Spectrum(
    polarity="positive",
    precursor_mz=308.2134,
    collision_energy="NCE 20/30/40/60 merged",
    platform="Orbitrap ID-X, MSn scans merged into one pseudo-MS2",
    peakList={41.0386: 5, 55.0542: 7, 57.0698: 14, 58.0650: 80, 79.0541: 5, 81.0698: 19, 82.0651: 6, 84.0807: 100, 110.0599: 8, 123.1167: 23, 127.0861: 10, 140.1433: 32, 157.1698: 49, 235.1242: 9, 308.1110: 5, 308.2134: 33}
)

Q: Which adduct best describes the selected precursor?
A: [M+H]+
Q: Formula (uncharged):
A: C17H26FN3O
Q: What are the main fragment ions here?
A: 157.1698 C9H21N2+; 84.0807 C5H10N+; 58.0650 C3H8N+
Q: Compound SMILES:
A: CC1(C)CC(NC(=O)NCc2cccc(F)c2)CC(C)(C)N1
